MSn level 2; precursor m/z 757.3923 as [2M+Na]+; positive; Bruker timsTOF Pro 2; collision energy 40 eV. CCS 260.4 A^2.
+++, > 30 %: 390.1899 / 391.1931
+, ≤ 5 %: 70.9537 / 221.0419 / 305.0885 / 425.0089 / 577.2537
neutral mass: 367.2008
formula: C20H25N5O2
